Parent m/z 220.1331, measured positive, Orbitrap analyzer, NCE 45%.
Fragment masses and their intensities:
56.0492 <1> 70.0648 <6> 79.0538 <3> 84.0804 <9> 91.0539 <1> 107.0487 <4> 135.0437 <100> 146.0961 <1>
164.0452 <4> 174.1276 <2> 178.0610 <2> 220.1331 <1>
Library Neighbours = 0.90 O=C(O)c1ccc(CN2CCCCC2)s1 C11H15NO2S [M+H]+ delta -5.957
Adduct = [M+H]+
Formula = C13H17NO2
Diagnostic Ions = 84.0804 = tetrahydropyridinium (piperidine type)
Rdbe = 6
Groups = carboxylic acid, tertiary amine, benzene ring, piperidine
Smiles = O=C(O)c1cccc(CN2CCCCC2)c1
